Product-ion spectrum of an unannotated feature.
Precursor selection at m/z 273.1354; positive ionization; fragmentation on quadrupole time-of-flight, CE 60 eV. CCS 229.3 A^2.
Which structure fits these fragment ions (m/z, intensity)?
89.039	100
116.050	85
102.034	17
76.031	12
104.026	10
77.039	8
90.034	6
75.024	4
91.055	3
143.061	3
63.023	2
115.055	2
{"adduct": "[M+H]+", "formula": "C14H16N4O2", "name": "(3R)-3-methyl-4-[2-(1H-1,2,3-triazol-1-yl)benzoyl]morpholine", "smiles": "C1(C)COCCN1C(=O)c1ccccc1-n1ccnn1"}
